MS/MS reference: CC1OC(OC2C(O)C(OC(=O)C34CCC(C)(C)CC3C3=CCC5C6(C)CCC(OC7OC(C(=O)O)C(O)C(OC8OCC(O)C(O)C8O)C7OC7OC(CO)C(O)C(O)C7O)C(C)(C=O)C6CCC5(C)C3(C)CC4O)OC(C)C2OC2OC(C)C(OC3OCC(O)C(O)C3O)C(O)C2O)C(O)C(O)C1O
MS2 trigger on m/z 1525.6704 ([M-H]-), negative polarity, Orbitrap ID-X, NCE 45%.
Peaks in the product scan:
71.013	58	C3H3O2-
101.024	77	C4H5O3-
113.024	100	C5H5O3-
469.331	64
